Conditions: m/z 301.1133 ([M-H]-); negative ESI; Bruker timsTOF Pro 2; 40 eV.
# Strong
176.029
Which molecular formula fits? C15H18N4OS. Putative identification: 3-(2-methylcyclopentyl)-1-(3-phenyl-1,2,4-thiadiazol-5-yl)urea. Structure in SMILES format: CC1CCCC1NC(=O)Nc1nc(-c2ccccc2)ns1.
